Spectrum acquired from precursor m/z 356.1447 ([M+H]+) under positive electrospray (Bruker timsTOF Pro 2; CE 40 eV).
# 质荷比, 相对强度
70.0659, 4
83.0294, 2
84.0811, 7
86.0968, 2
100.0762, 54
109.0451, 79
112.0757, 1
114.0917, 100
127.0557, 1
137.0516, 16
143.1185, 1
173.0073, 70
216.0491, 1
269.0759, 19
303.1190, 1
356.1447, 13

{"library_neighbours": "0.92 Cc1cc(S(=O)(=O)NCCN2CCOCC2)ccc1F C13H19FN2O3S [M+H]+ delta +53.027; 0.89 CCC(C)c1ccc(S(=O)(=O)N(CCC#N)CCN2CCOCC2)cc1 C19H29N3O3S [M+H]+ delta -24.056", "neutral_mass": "355.1366", "formula": "C16H22FN3O3S", "fragments": "173.0073 C7H6FO2S+, 114.0917 C6H12NO+, 109.0451 C7H6F+", "diagnostic_ions": "109.0451 = fluorobenzyl; 100.0762 = methylene-morpholinium", "smiles": "O1CCN(CCN(CCC#N)S(=O)(=O)c2ccc(F)c(C)c2)CC1", "name": "N-(2-cyanoethyl)-4-fluoro-3-methyl-N-[2-(morpholin-4-yl)ethyl]benzene-1-sulfonamide"}
